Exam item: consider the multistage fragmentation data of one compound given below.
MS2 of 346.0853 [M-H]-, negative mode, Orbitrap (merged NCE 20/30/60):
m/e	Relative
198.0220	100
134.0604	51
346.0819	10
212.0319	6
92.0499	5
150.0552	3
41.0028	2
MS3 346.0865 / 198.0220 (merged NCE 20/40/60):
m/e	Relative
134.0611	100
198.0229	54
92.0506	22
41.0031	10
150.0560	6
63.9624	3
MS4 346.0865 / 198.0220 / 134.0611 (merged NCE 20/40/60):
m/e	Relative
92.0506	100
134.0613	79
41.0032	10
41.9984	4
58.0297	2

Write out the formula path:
C16H16N3O4S-, minus C8H8N2O gives C8H8NO3S-, minus O2S gives C8H8NO-
Question: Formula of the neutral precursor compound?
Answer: C16H17N3O4S
Question: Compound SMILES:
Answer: CC(=O)Nc1ccc(S(=O)(=O)NNC(=O)c2cccc(C)c2)cc1
Question: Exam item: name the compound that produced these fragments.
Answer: N-(4-{[2-(3-methylbenzoyl)hydrazino]sulfonyl}phenyl)acetamide
